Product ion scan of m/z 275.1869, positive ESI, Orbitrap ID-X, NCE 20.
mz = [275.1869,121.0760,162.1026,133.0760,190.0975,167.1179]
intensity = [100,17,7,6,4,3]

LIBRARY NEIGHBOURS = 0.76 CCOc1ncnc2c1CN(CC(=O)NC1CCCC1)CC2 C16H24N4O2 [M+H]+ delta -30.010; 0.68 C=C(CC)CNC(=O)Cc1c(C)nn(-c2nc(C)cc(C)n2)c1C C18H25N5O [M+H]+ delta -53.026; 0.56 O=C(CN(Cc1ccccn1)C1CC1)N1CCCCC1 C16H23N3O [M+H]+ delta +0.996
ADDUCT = [M+H]+
CANDIDATE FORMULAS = C15H22N4O (+1.0 ppm), C15H30S2 (+2.7 ppm), C12H23FN4O2 (-3.2 ppm)
FORMULA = C15H22N4O
PRECURSOR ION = C15H23N4O+
FRAGMENTS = 190.0975 C10H12N3O+, 167.1179 C9H15N2O+, 162.1026 C9H12N3+, 133.0760 C8H9N2+, 121.0760 C7H9N2+
SMILES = Nc1ccnc2c1CN(CC(=O)NCC1CCC1)CC2
NAME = 2-(4-amino-5,6,7,8-tetrahydro-1,6-naphthyridin-6-yl)-N-(cyclobutylmethyl)acetamide
